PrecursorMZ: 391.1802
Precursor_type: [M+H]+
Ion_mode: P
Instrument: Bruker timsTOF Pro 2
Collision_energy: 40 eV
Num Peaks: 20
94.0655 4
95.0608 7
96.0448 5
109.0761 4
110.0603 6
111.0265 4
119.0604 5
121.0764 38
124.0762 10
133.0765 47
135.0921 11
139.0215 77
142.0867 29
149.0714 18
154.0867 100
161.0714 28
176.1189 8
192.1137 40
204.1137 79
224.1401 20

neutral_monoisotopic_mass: 390.1726
Assign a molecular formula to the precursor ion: C19H27N4O3S+
Fragment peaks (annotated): 204.1137 C11H14N3O+, 154.0867 C8H12NO2+, 139.0215 C7H7OS+
Suggest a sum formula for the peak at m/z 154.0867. C8H12NO2+
Neutral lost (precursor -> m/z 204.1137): C8H13NO2S
Formula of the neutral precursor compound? C19H26N4O3S
Unsaturation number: 9
What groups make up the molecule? amide, lactam, methoxy, thiophene, pyrazole
Annotated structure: COCCN1C(=O)CC(CNC(=O)c2csc(C)c2C)C1c1cnn(C)c1
